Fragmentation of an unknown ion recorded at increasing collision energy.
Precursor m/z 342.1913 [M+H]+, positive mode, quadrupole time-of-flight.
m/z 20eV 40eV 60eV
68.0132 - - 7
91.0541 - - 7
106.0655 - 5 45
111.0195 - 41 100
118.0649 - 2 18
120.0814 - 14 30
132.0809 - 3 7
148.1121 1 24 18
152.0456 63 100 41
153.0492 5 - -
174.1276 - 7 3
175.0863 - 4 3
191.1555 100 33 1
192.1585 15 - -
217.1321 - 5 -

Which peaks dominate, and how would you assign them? 191.1555 C12H19N2+, 152.0456 C6H6N3O2+, 148.1121 C10H14N+, 120.0814 C8H10N+, 118.0649 C8H8N+, 106.0655 C7H8N+. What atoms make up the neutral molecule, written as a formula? C18H23N5O2. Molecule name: 2-ethyl-N-(6-methoxypyrimidin-4-yl)-4-phenylpiperazine-1-carboxamide. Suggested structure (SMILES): CCC1CN(c2ccccc2)CCN1C(=O)Nc1cc(OC)ncn1.
